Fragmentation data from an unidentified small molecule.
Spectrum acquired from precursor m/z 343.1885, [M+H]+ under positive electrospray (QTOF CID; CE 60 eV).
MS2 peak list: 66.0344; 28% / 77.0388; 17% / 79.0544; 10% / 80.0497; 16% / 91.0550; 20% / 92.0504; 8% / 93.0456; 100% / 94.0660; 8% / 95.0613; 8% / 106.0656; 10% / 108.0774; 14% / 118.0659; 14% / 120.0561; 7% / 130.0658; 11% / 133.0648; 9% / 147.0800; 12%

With [M+H]+ as the ion type, we get M = 343.1885 - 1.0073 = 342.1812.
10 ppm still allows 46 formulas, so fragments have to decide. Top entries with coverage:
C14H23FN6O3 -1.0 ppm, 100%
C17H22N6O2 +2.3 ppm, 100%
C15H27N4O3P -2.5 ppm, 100%
C14H26N6O2S -7.5 ppm, 100%
Parsimony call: C17H22N6O2 (+2.3 ppm, RDBE 10) beats C14H23FN6O3, which covers the fragments equally but needs more heteroatom kinds.
Here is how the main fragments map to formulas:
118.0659 C8H8N+, loss of C9H15N5O2
93.0456 C5H5N2+, loss of C12H18N4O2
91.0550 C7H7+, loss of C10H16N6O2
80.0497 C5H6N+, loss of C12H17N5O2
77.0388 C6H5+, loss of C11H18N6O2
Candidate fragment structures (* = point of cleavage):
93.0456 *c1cc(C)ncn1
Compound: 4-[(3R,4R)-3-cyclopropyl-4-[3-(methoxymethyl)-1H-1,2,4-triazol-5-yl]pyrrolidine-1-carbonyl]-6-methylpyrimidine. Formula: C17H22N6O2. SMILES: COCc1n[nH]c(C2CN(C(=O)c3cc(C)ncn3)CC2C2CC2)n1.
